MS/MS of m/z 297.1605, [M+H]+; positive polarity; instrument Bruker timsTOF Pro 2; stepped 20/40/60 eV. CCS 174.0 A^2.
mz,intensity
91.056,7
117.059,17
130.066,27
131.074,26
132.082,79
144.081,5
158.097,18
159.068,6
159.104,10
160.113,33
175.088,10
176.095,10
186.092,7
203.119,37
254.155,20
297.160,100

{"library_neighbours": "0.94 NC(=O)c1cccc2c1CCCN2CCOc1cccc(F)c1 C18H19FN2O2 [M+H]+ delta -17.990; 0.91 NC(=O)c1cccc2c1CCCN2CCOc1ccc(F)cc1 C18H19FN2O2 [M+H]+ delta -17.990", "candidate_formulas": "C13H23F3N2S (-0.6 ppm), C10H22ClFN6O (+1.5 ppm), C18H20N2O2 (+2.5 ppm); 24 CHNOPSFCl formulas within 10 ppm", "formula": "C18H20N2O2", "precursor_ion": "C18H21N2O2+", "fragments": "203.119 C12H15N2O+, 160.113 C11H14N+, 132.082 C9H10N+", "smiles": "NC(=O)c1cccc2c1CCCN2CCOc1ccccc1"}
